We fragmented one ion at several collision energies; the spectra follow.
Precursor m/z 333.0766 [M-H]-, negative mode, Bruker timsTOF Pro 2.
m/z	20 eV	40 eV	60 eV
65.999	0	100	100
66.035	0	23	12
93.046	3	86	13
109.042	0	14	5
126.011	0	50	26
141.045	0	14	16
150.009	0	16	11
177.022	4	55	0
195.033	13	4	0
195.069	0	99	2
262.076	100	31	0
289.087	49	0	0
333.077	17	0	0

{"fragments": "289.087 C14H14ClN4O-; 195.069 C10H12ClN2-; 195.033 C9H8ClN2O-; 177.022 C9H6ClN2-; 126.011 C6H5ClN-; 93.046 C5H5N2-; 66.035 C4H4N-", "formula": "C15H15ClN4O3", "smiles": "O=C(O)c1cc(C(=O)N2CCN(c3cccc(Cl)c3)CC2)n[nH]1"}
